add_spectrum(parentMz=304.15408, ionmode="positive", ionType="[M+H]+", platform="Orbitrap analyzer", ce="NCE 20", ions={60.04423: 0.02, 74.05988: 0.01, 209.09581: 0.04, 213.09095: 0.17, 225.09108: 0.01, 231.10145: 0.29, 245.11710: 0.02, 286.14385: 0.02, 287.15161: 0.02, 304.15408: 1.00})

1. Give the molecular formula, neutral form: C17H21NO4
2. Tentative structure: COc1ccc2c3c1OC1CC(O)C=CC31CC[N+](C)([O-])C2
3. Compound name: Galanthamine N-Oxide
4. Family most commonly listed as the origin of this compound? Amaryllidaceae
